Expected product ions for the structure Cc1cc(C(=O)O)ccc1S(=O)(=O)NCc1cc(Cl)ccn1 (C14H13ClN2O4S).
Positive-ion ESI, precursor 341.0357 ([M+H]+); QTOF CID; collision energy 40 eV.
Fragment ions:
strong (>30%): 107.0503 [C7H7O+] 126.0116 [C6H5ClN+] 135.0449 [C8H7O2+] 141.0223
medium (5-30%): 77.0399 [C6H5+] 79.0556 [C6H7+] 90.0346 [C6H4N+] 114.0112 [C5H5ClN+] 163.0511 170.9790 [C6H4ClN2S+] 180.0120 [C8H6NO2S+]
weak (<5%): 99.0003
